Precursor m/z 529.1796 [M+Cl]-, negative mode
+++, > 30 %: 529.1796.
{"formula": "C26H32F2O7", "instrument": "Orbitrap ID-X", "collision_energy": "merged NCE 20/30/60"}
